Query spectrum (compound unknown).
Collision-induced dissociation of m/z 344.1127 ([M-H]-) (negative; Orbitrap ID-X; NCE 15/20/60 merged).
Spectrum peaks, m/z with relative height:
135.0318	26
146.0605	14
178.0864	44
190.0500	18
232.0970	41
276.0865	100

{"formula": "C18H19NO6", "smiles": "c1cc(C(=O)OCCC)ccc1NC(=O)C1C2C=CC(O2)C1C(=O)O"}
